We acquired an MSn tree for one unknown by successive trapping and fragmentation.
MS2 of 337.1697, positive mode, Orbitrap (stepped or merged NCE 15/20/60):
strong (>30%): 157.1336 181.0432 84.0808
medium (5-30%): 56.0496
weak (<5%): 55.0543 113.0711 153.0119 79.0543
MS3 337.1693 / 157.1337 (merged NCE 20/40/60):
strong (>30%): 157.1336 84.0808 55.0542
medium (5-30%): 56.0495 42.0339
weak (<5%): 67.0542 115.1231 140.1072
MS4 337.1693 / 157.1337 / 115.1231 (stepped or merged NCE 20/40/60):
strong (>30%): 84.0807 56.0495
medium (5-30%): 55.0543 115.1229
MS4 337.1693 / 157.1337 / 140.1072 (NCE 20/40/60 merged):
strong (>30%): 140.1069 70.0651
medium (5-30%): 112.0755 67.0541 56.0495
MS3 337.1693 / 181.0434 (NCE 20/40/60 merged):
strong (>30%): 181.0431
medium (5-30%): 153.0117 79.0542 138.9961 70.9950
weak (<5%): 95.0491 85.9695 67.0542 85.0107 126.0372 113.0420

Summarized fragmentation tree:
C16H25N4O2S+, minus C8H8N2OS gives C8H17N2O+, minus C2H2O gives C6H15N2+
C16H25N4O2S+, minus C8H8N2OS gives C8H17N2O+, minus H3N gives C8H14NO+
C16H25N4O2S+, minus C8H16N2O gives C8H9N2OS+
Q: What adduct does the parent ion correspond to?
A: [M+H]+
Q: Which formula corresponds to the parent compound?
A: C16H24N4O2S
Q: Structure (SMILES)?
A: CC(=O)N(C)C1CCN(C(=O)Nc2nc3c(s2)CCCC3)CC1
